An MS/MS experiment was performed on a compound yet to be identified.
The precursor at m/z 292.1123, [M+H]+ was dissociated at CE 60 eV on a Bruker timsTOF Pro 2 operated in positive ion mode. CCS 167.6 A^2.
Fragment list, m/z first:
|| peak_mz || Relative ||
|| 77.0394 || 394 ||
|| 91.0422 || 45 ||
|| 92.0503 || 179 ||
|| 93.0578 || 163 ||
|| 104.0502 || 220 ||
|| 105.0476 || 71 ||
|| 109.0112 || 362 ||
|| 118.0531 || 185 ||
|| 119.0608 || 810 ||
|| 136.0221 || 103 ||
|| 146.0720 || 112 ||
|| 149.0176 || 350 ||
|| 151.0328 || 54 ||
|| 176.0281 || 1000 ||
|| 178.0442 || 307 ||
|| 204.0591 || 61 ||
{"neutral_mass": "291.1041", "precursor_ion": "C14H18N3O2S+", "fragments": "204.0591 C10H10N3S+; 178.0442 C8H8N3S+; 176.0281 C8H6N3S+; 146.0720 C8H8N3+; 77.0394 C6H5+", "diagnostic_ions": "77.0394 = phenyl", "formula": "C14H17N3O2S", "rdbe": "8", "groups": "ester; thioether; benzene ring", "smiles": "CCCOC(=O)C(C)Sc1ncn(-c2ccccc2)n1"}
